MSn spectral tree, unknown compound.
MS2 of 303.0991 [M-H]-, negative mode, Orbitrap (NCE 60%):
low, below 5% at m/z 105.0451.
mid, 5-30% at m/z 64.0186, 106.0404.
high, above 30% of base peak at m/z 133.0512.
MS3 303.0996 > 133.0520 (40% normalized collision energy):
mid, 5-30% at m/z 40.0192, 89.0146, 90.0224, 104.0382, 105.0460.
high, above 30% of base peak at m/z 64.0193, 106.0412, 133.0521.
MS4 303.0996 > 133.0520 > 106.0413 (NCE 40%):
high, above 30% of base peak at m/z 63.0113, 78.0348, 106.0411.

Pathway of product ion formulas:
C16H11N6O- -(C10H6N2O)-> C6H5N4- -(CHN)-> C5H4N3-
1. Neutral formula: C16H12N6O
2. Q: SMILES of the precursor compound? Cc1nnc2ccc(C(=O)Nc3cccc4ncccc34)nn12
